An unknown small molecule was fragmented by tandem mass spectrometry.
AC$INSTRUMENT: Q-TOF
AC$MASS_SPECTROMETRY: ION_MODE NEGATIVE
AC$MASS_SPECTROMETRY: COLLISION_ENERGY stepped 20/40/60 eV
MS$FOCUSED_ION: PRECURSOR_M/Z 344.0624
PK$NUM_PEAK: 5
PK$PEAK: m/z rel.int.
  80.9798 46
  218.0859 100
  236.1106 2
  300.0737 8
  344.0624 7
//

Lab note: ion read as [M-H]-, so M = 344.0624 + 1.0073 = 345.0697 Da.
A 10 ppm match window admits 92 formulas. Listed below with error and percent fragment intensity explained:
C15H18ClFNO3P 0.0 ppm, 100%
C16H18Cl2FNO2 -0.5 ppm, 100%
C11H17F2NO7S +0.9 ppm, 100%
C14H19NO5S2 -2.3 ppm, 100%
C13H19Cl2F2NO3 -3.9 ppm, 100%
Tied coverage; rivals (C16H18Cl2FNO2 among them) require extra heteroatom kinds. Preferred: C14H19NO5S2, -2.3 ppm, RDBE 6.
How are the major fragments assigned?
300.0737 C13H18NO3S2-, loss of carbon dioxide (CO2)
218.0859 C9H16NO3S-, loss of C5H2O2S
80.9798 C4HS-, loss of C10H17NO5S
Interpreted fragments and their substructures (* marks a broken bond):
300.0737 *c1csc(S(=O)(=O)NC(C2CC2)C2CCCCO2)c1
218.0859 *S(=O)(=O)NC(C1CC1)C1CCCCO1
80.9798 *c1csc(*)c1
Conclusion: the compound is O=C(O)c1csc(S(=O)(=O)NC(C2CC2)C2CCCCO2)c1, formula C14H19NO5S2.
